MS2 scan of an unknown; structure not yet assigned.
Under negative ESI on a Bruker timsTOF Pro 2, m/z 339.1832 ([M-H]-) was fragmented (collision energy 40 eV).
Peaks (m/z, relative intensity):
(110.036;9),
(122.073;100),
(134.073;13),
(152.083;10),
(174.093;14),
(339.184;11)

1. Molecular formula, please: C19H24N4O2
2. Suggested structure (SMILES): Cc1ccc(C2CC2)c(C(=O)NCC2CCOC2c2nnc(C)[nH]2)c1
